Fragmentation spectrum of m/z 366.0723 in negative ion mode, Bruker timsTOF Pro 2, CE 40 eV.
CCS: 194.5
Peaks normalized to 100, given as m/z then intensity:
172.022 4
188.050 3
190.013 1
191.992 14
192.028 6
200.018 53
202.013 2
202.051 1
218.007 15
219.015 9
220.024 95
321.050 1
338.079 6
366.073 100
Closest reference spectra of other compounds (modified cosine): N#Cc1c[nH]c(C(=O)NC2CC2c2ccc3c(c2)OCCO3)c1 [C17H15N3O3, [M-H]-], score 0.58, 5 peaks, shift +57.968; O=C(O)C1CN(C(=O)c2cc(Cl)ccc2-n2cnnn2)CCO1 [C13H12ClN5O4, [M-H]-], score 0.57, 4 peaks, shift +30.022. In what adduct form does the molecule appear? [M-H]-. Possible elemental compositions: C19H14FN3O2S (+1.4 ppm), C18H13N3O6 (-2.3 ppm), C8H23Cl2N7OS2 (+3.6 ppm), C11H10F5N7O2 (-5.5 ppm), C15H15F5NO2P (+9.6 ppm); 140 CHNOPSFCl formulas within 10 ppm. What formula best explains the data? C19H14FN3O2S. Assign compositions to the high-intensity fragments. 338.079 C18H13FN3OS-; 192.028 C10H7FNS-; 172.022 C10H6NS-. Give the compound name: 3-[4-(7-fluoro-2-oxo-1,2,3,4-tetrahydroquinolin-6-yl)-1,3-thiazol-2-yl]benzamide. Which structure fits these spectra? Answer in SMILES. c1(C(N)=O)cccc(-c2nc(-c3cc4c(cc3F)NC(=O)CC4)cs2)c1.
